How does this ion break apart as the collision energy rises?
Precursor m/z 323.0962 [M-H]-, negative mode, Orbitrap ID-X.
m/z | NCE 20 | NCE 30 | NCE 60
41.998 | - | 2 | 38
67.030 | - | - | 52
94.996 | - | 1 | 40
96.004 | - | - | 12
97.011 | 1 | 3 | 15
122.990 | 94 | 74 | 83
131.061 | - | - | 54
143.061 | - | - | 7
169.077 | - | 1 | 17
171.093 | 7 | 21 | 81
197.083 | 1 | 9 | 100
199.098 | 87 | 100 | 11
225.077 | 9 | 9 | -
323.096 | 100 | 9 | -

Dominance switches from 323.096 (C17H15N4OS-) to 197.083 (C11H9N4-) across the collision energy range.
formula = C17H16N4OS
smiles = CC(=NNC(=O)Cc1cccs1)c1ccc(-n2ccnc2)cc1
